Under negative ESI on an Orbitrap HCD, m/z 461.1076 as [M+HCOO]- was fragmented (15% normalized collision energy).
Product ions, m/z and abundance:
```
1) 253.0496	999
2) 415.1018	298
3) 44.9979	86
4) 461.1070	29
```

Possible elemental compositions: C20H23F3O2S2 (+0.6 ppm), C18H26ClN2O3PS (+0.9 ppm), C17H19ClF6N2O (+0.9 ppm), C21H20O9 (-3.2 ppm); 117 CHNOPSFCl formulas within 5 ppm. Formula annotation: C21H20O9. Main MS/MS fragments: 415.1018 C21H19O9-, 253.0496 C15H9O4-, 44.9979 CHO2-. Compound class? Phenylpropanoids and polyketides > Isoflavonoids > Isoflavonoid O-glycosides. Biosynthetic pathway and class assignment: Shikimates and Phenylpropanoids / Isoflavonoids / Isoflavones. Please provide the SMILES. O=c1c(-c2ccc(O)cc2)coc2cc(OC3OC(CO)C(O)C(O)C3O)ccc12. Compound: Daidzin. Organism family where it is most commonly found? Fabaceae.
